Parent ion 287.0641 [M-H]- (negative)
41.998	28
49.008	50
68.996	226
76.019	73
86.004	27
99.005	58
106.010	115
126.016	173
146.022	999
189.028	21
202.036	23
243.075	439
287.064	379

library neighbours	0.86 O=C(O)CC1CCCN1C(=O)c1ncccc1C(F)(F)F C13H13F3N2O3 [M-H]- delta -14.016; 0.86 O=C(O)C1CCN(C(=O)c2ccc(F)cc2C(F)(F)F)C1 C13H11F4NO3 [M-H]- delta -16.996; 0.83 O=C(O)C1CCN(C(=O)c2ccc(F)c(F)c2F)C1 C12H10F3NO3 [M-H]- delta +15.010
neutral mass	288.0722
formula	C12H11F3N2O3
precursor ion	C12H10F3N2O3-
diagnostic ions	41.998 = cyanate
smiles	O=C(O)C1CCN(C(=O)c2ccc(C(F)(F)F)cn2)C1
instrument	Orbitrap ID-X, MSn scans merged into one pseudo-MS2
collision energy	NCE 20/30/40/60 merged
